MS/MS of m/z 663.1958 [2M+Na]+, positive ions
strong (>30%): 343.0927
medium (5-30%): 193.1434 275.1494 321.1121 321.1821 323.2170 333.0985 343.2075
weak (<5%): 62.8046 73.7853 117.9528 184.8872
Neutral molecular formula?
C15H17ClN4O2
Structure, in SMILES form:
Cc1cccc(C(=O)N2CCOC(c3nncn3C)C2)c1Cl
Assigned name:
4-(2-chloro-3-methylbenzoyl)-2-(4-methyl-4H-1,2,4-triazol-3-yl)morpholine
Which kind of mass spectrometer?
Bruker timsTOF Pro 2
CE:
60 eV
Collision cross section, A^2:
244.0
